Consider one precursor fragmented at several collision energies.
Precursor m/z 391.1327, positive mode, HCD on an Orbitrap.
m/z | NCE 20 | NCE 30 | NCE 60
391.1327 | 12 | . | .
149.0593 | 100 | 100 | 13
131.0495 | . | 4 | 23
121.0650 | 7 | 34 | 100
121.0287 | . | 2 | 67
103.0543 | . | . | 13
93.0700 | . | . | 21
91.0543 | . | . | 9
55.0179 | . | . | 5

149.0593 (C9H9O2+) dominates at low energy and 121.0650 (C8H9O+) at high energy.
Adduct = [M+H]+
Fragments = 149.0593 C9H9O2+, 131.0495 C9H7O+, 121.0650 C8H9O+, 121.0287 C7H5O2+, 103.0543 C8H7+, 93.0700 C7H9+
Formula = C19H22N2O5S
Smiles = CCOc1ccccc1C(=O)Nc1cc(N2CCCS2(=O)=O)ccc1OC
